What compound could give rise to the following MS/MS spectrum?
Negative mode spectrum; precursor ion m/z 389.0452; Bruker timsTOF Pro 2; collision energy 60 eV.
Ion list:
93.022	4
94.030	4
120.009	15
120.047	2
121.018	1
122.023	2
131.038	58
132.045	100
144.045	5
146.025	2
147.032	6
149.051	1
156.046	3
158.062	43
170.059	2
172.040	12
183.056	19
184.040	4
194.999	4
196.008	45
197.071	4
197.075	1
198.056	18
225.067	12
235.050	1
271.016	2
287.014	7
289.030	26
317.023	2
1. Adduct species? [M-H]-
2. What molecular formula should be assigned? C17H14N2O7S
3. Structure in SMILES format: O=C1Cc2cc(S(=O)(=O)Nc3cc4c(cc3C(=O)O)OCCO4)ccc2N1
